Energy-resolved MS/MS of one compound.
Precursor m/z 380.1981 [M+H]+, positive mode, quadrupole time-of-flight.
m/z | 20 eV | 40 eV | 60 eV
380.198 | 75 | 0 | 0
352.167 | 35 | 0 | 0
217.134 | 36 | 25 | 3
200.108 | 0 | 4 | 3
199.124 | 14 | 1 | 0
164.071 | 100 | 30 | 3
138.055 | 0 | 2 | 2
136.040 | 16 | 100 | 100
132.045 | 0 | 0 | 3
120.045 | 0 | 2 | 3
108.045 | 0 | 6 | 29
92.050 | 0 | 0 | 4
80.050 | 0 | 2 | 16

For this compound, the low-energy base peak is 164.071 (C9H10NO2+) and the high-energy base peak is 136.040 (C7H6NO2+).
1. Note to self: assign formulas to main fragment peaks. 352.167 C20H22N3O3+; 217.134 C13H17N2O+; 199.124 C13H15N2+; 164.071 C9H10NO2+; 136.040 C7H6NO2+; 108.045 C6H6NO+; 80.050 C5H6N+
2. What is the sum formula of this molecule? C22H25N3O3
3. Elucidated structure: CCOc1nc(C)ccc1C(=O)N1CCC(C2C(=O)Nc3ccccc32)CC1
